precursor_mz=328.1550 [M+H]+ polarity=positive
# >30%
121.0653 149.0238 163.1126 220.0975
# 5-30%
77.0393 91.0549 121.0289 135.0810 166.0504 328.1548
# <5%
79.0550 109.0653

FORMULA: C19H21NO4
PRECURSOR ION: C19H22NO4+
FRAGMENTS: 220.0975 C12H14NO3+; 166.0504 C8H8NO3+; 163.1126 C11H15O+; 149.0238 C8H5O3+; 135.0810 C9H11O+; 121.0289 C7H5O2+; 91.0549 C7H7+; 77.0393 C6H5+
NAME: 4-{[2-(4-methoxyphenyl)-2-methylpropyl]carbamoyl}benzoic acid
SMILES: c1cc(C(=O)NCC(C)(C)c2ccc(OC)cc2)ccc1C(=O)O
INSTRUMENT: Bruker timsTOF Pro 2
COLLISION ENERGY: stepped 20/40/60 eV
CCS: 182.7
